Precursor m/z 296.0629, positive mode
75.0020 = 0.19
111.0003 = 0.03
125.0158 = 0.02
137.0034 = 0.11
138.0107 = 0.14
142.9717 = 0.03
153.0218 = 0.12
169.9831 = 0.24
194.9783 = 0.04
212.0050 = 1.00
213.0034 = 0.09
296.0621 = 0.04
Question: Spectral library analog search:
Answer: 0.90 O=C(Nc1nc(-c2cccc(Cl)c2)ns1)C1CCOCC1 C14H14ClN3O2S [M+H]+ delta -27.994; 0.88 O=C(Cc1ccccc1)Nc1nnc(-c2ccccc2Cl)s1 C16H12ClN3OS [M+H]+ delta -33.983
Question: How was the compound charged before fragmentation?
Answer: [M+H]+
Question: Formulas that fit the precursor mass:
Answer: C10H17NO5S2 (+2.7 ppm), C11H5N9O2 (-3.4 ppm), C13H14ClN3OS (+3.4 ppm), C8H14FN5O2S2 (-5.7 ppm); 52 CHNOPSFCl formulas within 10 ppm
Question: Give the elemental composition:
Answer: C13H14ClN3OS
Question: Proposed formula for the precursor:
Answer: C13H15ClN3OS+
Question: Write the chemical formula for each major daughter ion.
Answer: 212.0050 C8H7ClN3S+; 194.9783 C8H4ClN2S+; 111.0003 C6H4Cl+
Question: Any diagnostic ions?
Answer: 125.0158 = chlorobenzyl
Question: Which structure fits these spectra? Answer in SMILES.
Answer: CC(C)(C)C(=O)Nc1nnc(-c2ccc(Cl)cc2)s1
Question: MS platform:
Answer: Bruker timsTOF Pro 2
Question: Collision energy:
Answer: 40 eV
Question: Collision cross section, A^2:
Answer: 170.4
